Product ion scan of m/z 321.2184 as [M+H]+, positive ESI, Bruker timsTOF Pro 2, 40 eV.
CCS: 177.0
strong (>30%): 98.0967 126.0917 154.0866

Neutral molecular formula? C18H28N2O3
Please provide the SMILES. O=C1CCCCCN1CC(=O)N1CC2(CCOCC2)C1C1CC1
